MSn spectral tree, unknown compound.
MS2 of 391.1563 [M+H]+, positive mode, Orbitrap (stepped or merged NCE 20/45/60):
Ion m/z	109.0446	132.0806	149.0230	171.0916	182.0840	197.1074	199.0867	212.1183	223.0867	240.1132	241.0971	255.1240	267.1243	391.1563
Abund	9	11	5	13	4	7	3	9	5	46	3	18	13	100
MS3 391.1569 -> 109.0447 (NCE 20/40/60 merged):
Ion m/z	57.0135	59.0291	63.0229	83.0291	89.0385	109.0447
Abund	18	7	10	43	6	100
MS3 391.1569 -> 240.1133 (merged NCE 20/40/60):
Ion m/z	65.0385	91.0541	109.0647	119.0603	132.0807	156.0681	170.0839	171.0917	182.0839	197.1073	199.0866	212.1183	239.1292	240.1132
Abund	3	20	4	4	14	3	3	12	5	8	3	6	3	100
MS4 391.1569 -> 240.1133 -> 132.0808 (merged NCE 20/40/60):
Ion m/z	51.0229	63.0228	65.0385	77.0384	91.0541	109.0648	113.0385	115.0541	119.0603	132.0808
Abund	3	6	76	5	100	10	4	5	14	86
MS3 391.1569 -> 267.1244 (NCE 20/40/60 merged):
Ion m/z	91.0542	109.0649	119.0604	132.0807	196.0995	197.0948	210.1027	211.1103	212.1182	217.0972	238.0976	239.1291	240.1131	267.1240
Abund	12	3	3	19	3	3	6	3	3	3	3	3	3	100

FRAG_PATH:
C22H20FN4O2+ -(C15H14N4O2)-> C7H6F+
C22H20FN4O2+ -(C7H5FO)-> C15H15N4O+
Formula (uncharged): C22H19FN4O2. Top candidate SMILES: Cc1ccc(-n2nc3c(=O)n(CC(=O)c4ccc(F)cc4)nc(C)c3c2C)cc1.
